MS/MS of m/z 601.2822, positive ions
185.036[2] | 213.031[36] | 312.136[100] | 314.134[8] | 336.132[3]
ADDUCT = [2M+Na]+
NEUTRAL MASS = 289.1460
FORMULA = C12H23N3O3S
PRECURSOR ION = C24H46N6NaO6S2+
GROUPS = lactam, sulfonamide
SMILES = O=C1NCCCCC1NS(=O)(=O)N1CCCCCC1
INSTRUMENT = Bruker timsTOF Pro 2
COLLISION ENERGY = 40 eV
CCS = 240.5
